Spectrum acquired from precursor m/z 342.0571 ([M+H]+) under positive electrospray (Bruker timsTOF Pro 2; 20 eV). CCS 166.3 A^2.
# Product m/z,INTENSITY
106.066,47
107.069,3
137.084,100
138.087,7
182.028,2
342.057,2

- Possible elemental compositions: C15H16ClNO4S (+2.8 ppm), C12H13FN5O2PS (-3.9 ppm), C8H8ClF4N9 (-8.5 ppm); 103 CHNOPSFCl formulas within 10 ppm
- So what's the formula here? C15H16ClNO4S
- Label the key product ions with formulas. 137.084 C8H11NO+; 106.066 C7H8N+
- Detected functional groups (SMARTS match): alcohol; methoxy; aniline nitrogen; sulfonamide; benzene ring; aryl chloride
- Identify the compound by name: 5-chloro-N-(2-hydroxyethyl)-2-methoxy-N-phenylbenzene-1-sulfonamide
- Translate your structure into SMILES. COc1ccc(Cl)cc1S(=O)(=O)N(CCO)c1ccccc1
